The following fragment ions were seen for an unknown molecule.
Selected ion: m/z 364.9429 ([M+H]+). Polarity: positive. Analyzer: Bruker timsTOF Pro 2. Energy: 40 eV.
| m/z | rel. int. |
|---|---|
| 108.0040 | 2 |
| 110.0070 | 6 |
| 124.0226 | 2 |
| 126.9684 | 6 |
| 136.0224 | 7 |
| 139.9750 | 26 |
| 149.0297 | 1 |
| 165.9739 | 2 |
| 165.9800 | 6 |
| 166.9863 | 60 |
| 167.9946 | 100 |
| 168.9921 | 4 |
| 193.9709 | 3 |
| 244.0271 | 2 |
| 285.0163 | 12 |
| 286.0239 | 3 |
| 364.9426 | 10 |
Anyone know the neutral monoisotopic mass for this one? 363.9340. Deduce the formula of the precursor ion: C14H10BrN2OS2+. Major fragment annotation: 286.0239 C14H10N2OS2+; 285.0163 C14H9N2OS2+; 167.9946 C7H6NS2+; 166.9863 C7H5NS2+; 165.9800 C7H4NS2+. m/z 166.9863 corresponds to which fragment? C7H5NS2+. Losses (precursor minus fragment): Br (a bromine radical) to 286.0239, BrH (hydrogen bromide) to 285.0163. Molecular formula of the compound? C14H9BrN2OS2. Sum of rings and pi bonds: 11. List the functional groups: amide, benzene ring, thiophene, thiazole, aryl bromide. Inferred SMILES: O=C(Nc1ccccc1Br)c1cnc(-c2cccs2)s1. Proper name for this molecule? N-(2-bromophenyl)-2-(thiophen-2-yl)-1,3-thiazole-5-carboxamide.
